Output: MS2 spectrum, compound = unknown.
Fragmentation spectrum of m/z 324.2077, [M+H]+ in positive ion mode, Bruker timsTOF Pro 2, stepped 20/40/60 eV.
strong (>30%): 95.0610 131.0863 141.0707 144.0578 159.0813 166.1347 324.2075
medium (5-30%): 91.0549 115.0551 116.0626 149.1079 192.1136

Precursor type [M+H]+; M(neutral) = 324.2077 - 1.0073 = 323.2004 Da.
Within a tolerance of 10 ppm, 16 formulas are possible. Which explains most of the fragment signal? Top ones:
C17H26FN3O2 -1.5 ppm, 89%
C20H25N3O +2.0 ppm, 100%
C13H22FN9 +6.8 ppm, 88%
C17H29N3OS -8.4 ppm, 89%
Chosen: C20H25N3O. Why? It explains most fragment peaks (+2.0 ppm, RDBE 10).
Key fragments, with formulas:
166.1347 C9H16N3+, loss of C11H10O
159.0813 C11H11O+, loss of C9H15N3
144.0578 C8H6N3+, loss of C12H20O
141.0707 C11H9+, loss of C9H17N3O
95.0610 C5H7N2+, loss of C15H19NO
Suggested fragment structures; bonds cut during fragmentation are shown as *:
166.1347 *N1CCC(Cc2cnn(C)c2)C1
159.0813 *C(=O)C1CC1c1ccccc1C
95.0610 *Cc1cnn(C)c1
The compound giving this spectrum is 1-methyl-4-({1-[2-(2-methylphenyl)cyclopropanecarbonyl]pyrrolidin-3-yl}methyl)-1H-pyrazole, C20H25N3O, SMILES Cc1ccccc1C1CC1C(=O)N1CCC(Cc2cnn(C)c2)C1.
